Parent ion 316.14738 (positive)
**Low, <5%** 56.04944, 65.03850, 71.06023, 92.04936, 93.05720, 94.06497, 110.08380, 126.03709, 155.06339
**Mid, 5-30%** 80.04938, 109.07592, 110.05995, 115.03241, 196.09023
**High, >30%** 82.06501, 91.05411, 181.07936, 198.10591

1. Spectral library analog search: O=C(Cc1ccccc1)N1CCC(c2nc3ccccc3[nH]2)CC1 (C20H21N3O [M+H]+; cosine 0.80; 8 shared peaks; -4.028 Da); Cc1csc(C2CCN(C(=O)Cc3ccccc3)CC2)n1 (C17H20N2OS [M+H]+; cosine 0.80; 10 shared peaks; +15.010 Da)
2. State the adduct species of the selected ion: [M+H]+
3. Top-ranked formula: C17H21N3OS
4. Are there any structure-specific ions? 91.05411 = benzyl/tropylium
5. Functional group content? amide, benzene ring, piperidine
6. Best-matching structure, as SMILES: C1(c2nnc(CC)s2)CCN(C(=O)Cc2ccccc2)CC1
7. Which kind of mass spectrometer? Orbitrap ID-X
8. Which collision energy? NCE 60%
